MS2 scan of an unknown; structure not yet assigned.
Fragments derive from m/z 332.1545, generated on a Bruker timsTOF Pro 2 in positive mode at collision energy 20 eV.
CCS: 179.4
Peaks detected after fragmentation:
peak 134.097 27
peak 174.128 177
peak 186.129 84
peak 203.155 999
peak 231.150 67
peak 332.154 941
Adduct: [M+H]+
Neutral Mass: 331.1467
Formula: C16H21N5OS
Smiles: c1(C2CCCN2CC(=O)Nc2nncs2)cccc(N(C)C)c1
